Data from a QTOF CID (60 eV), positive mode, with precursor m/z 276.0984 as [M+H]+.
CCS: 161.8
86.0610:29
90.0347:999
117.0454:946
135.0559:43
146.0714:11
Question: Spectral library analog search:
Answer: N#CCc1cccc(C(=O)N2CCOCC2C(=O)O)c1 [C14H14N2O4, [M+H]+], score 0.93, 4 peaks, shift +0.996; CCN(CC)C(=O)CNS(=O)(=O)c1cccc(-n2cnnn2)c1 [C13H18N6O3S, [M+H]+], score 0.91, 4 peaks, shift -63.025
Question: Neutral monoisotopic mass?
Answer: 275.0906
Question: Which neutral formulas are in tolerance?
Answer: C13H13N3O4 (+1.9 ppm), C11H18NO5P (-4.1 ppm), C14H14FN3S (+6.8 ppm), C11H10FN7O (-7.1 ppm); 30 CHNOPSFCl formulas within 10 ppm
Question: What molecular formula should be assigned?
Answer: C13H13N3O4
Question: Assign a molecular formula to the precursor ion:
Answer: C13H14N3O4+
Question: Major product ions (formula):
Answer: 135.0559 C7H7N2O+; 117.0454 C7H5N2+; 90.0347 C6H4N+
Question: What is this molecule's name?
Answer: 4-(5-cyano-6-methylpyridine-2-carbonyl)morpholine-3-carboxylic acid
Question: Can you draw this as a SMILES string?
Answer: Cc1nc(C(=O)N2CCOCC2C(=O)O)ccc1C#N
